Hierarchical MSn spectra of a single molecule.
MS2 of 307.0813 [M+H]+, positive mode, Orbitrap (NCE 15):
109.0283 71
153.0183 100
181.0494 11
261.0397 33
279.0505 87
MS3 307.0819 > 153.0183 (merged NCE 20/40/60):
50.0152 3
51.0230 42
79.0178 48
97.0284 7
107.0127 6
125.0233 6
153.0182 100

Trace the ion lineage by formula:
C15H15O7+ -(C8H10O3)-> C7H5O4+
Question: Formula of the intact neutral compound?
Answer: C15H14O7
Question: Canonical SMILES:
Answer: CCOC(=O)c1ccc(CC(=O)c2ccc(O)c(O)c2O)o1
Question: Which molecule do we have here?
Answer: Ethyl 5-)2-oxo-2-(2,3,4-trihydroxyphenyl)ethyl(furan-2-carboxylate
